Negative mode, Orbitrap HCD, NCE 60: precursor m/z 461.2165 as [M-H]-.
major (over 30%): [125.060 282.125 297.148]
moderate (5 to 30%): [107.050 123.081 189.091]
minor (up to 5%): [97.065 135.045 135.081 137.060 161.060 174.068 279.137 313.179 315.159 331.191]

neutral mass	462.2254
formula	C25H34O8
fragments	331.191 C20H27O4-, 297.148 C19H21O3-, 282.125 C18H18O3-, 189.091 C12H13O2-, 135.081 C9H11O-, 125.060 C7H9O2-, 123.081 C8H11O-, 107.050 C7H7O-
rdbe	9
class	Steroids and steroid derivatives / Pregnane steroids
name	hydrocortisone hemisuccinate
smiles	O=C(CCC(=O)O)OCC(=O)C1(O)CCC2C3CCC4=CC(=O)CCC4(C)C3C(O)CC21C
